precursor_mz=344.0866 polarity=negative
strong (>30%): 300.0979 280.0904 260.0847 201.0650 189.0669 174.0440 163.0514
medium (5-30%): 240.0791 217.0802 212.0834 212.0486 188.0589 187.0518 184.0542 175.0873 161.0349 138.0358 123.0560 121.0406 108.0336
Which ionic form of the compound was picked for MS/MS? [M-H]-. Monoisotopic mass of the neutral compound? 345.0936. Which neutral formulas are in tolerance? C14H14F3N3O4 (+0.7 ppm), C18H17FNO3P (+2.5 ppm), C14H17F2N3O3S (-5.8 ppm), C14H17ClF5NO (+5.8 ppm), C11H18F3N3O4S (-9.1 ppm); 85 CHNOPSFCl formulas within 10 ppm. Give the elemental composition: C14H14F3N3O4. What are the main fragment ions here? 300.0979 C13H13F3N3O2-; 280.0904 C13H12F2N3O2-; 212.0834 C12H10N3O-; 189.0669 C10H9N2O2-; 175.0873 C10H11N2O-; 174.0440 C9H6N2O2-; 163.0514 C8H7N2O2-; 121.0406 C6H5N2O-. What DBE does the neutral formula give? 8. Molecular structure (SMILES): O=C(NC1CCCN(CC(F)(F)F)C1=O)c1ccc(C(=O)O)cn1. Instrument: Bruker timsTOF Pro 2. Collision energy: 40 eV. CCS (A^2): 186.8.
